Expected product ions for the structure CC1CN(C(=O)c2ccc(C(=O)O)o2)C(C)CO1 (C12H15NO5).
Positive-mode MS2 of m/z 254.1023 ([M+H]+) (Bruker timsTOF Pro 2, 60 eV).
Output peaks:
139.003 : 64 C6H3O4+, 111.009 : 3 C5H3O3+, 95.013 : 100 C5H3O2+,
67.018 : 7 C4H3O+
Collision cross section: 156.6
